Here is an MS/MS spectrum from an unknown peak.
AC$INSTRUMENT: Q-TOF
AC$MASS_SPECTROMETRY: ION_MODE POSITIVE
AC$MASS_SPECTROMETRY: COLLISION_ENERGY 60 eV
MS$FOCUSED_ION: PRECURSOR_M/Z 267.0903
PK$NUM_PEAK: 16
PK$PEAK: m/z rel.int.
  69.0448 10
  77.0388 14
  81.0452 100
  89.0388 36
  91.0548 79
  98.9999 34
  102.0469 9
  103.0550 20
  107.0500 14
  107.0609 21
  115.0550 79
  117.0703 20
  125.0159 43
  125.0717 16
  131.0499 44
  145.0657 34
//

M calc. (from [M+H]+): 267.0903 - 1.0073 = 266.0830 Da
formula_candidates=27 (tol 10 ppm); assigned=C13H15ClN2O2; error=+3.1 ppm; rdbe=7
My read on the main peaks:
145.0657 C10H9O+, loss of C3H7ClN2O
131.0499 C9H7O+, loss of C4H9ClN2O
125.0159 C7H6Cl+, loss of C6H10N2O2; chlorobenzyl
115.0550 C9H7+, loss of C4H9ClN2O2
107.0609 C6H7N2+, loss of C7H9ClO2
98.9999 C5H4Cl+, loss of C8H12N2O2
91.0548 C7H7+, loss of C6H9ClN2O2
89.0388 C7H5+, loss of C6H11ClN2O2
81.0452 C4H5N2+, loss of C9H11ClO2
Fragment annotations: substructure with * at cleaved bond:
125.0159 *c1cc(C)ccc1Cl
107.0609 *CC(*)Cn1cccn1
91.0548 *c1ccc(C)cc1*
89.0388 *c1ccc(C)cc1*
Our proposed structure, Cc1ccc(Cl)c(OCC(O)Cn2cccn2)c1, matches the formula C13H15ClN2O2.
